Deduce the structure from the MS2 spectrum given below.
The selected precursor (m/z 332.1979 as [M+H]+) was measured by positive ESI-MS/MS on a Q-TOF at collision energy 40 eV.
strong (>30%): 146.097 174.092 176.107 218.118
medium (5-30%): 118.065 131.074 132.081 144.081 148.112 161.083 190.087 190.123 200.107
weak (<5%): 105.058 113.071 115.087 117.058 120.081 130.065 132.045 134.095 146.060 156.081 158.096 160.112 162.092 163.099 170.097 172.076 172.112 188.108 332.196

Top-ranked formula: C18H25N3O3
Enter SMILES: CC1CN(C(=O)CCc2ccccc2N2CCOCC2)CC(=O)N1
